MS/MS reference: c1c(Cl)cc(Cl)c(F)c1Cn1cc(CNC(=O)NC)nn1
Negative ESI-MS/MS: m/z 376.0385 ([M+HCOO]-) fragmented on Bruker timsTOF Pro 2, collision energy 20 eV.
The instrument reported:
strong (>30%): 197.9884 224.9992 [C10H7Cl2N2-] 330.0326 [C12H11Cl2FN5O-]
medium (5-30%): 144.9605 [C6H3Cl2-] 162.9526 [C6H2Cl2F-] 227.9761 239.0131 245.0038 [C11H3ClFN4-]
weak (<5%): 173.0522 183.9728 239.0180 246.0394
CCS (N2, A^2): 181.9
